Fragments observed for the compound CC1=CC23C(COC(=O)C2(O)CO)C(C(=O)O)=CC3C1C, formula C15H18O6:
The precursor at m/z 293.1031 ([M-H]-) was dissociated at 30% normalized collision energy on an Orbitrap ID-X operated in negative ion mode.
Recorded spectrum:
TALL: 293.1015, 249.1122, 231.1018, 219.1020, 187.1125, 147.1179, 145.1022, 103.0037
MEDIUM: 263.0911, 135.0816, 72.9930, 59.0137
